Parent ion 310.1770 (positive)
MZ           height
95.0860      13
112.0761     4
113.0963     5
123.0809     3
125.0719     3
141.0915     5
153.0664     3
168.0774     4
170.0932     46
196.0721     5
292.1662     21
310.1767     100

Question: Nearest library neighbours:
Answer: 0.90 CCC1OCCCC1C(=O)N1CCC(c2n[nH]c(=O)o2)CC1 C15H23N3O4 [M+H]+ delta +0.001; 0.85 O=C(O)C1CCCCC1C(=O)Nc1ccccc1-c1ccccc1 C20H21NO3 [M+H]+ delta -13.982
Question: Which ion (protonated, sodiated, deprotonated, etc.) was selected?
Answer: [M+H]+
Question: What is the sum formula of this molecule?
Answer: C15H23N3O4
Question: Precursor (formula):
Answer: C15H24N3O4+
Question: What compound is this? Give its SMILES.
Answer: CC(C)C1OCCC1C(=O)N1CCC(c2n[nH]c(=O)o2)CC1
Question: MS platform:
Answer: Bruker timsTOF Pro 2
Question: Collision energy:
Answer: stepped 20/40/60 eV
Question: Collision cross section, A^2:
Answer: 174.1
